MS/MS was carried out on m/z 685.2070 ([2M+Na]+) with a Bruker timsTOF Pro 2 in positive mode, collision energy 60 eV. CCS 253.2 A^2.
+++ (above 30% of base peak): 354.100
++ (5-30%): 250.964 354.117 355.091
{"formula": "C17H18ClN3O2"}
